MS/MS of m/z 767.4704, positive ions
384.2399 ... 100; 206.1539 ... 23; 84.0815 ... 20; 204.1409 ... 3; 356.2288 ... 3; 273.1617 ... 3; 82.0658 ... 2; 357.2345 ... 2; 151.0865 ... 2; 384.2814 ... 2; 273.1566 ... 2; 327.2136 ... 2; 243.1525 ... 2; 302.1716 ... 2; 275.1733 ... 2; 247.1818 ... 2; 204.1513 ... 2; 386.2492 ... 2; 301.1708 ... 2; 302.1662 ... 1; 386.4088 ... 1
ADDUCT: [2M+H]+
FORMULA: C21H29N5O2
FRAGMENTS: 384.2399 C21H30N5O2+; 206.1539 C13H20NO+; 84.0815 C5H10N+
DIAGNOSTIC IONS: 84.0815 = tetrahydropyridinium (piperidine type)
RDBE: 10
GROUPS: amide, methoxy, secondary amine, benzene ring, piperidine
NAME: 4-[(2-methoxyphenyl)methyl]-1-[1-(piperidin-4-yl)-1H-1,2,3-triazole-4-carbonyl]piperidine
SMILES: C1CNCCC1n1cc(C(=O)N2CCC(Cc3ccccc3OC)CC2)nn1
INSTRUMENT: Bruker timsTOF Pro 2
COLLISION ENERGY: 40 eV
CCS: 292.3
